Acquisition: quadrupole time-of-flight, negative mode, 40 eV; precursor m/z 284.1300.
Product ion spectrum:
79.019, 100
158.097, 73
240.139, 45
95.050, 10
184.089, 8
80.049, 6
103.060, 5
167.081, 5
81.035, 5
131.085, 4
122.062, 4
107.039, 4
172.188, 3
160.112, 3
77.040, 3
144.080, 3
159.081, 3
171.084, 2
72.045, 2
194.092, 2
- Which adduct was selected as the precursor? [M-H]-
- Losses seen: CO2 (carbon dioxide) to 240.139
- MolecularFormula: C17H19NO3
- What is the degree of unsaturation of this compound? 9
- Annotated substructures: carboxylic acid, tertiary amine, benzene ring, piperidine, furan
- Proposed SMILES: O=C(O)c1occc1CN1CCC(c2ccccc2)CC1
- What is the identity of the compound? 3-[(4-phenylpiperidin-1-yl)methyl]furan-2-carboxylic acid
